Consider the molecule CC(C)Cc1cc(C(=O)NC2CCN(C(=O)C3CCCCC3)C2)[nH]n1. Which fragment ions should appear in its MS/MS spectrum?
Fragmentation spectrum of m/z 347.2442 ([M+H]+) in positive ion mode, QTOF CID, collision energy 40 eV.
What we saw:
strong (>30%): 151.087 237.172
medium (5-30%): 70.066 83.086 87.092 191.130 192.114 220.145
weak (<5%): 208.146 219.161
CCS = 194.8
